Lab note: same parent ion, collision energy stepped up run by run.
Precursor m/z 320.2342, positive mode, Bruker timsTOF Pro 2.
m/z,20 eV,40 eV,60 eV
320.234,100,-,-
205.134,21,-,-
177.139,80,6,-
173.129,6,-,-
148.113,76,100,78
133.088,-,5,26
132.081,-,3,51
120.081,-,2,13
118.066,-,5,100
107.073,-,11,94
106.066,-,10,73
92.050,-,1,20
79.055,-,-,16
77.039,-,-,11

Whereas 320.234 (C18H30N3O2+) is the most intense fragment under gentle conditions, 118.066 (C8H8N+) prevails under harsh ones.
adduct	[M+H]+
fragments	205.134 C12H17N2O+, 177.139 C11H17N2+, 148.113 C10H14N+, 133.088 C9H11N+, 132.081 C9H10N+, 120.081 C8H10N+, 118.066 C8H8N+, 107.073 C7H9N+
formula	C18H29N3O2
smiles	Cc1cccnc1C(NCC(=O)N1CC(C)OC(C)C1)C(C)C
